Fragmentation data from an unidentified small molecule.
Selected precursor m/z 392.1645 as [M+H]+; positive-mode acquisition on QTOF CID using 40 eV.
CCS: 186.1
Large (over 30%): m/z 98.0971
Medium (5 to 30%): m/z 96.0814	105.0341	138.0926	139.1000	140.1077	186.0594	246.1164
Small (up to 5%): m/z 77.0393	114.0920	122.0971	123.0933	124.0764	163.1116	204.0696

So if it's [M+H]+, the molecule itself is 392.1645 - 1.0073 = 391.1572 Da.
formula_candidates=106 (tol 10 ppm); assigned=C19H25N3O4S; error=+1.7 ppm; rdbe=9
Breaking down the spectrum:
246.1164 C11H20NO3S+, loss of C8H6N2O
186.0594 C8H12NO2S+, loss of C11H14N2O2
140.1077 C8H14NO+, loss of C11H12N2O3S
139.1000 C8H13NO+, loss of C11H13N2O3S
105.0341 C7H5O+, loss of C12H21N3O3S
98.0971 C6H12N+, loss of C13H14N2O4S
96.0814 C6H10N+, loss of C13H16N2O4S
Output: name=1-[2-(5-phenyl-1,2,4-oxadiazol-3-yl)azepan-1-yl]-2-(propane-2-sulfonyl)ethan-1-one; formula=C19H25N3O4S; smiles=CC(C)S(=O)(=O)CC(=O)N1CCCCCC1c1noc(-c2ccccc2)n1
Note: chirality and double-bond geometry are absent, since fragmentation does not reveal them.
